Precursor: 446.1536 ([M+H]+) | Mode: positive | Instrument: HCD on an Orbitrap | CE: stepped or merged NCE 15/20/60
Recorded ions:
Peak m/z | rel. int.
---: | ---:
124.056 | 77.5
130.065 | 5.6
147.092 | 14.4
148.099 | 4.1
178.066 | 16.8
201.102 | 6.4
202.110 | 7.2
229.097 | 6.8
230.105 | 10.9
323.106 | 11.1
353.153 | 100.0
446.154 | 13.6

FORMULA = C22H24FN3O4S
SMILES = C1C(=O)N(c2ccc(F)cc2)CC1C(=O)Nc1ccc2c(c1)CCCN2S(=O)(=O)CC
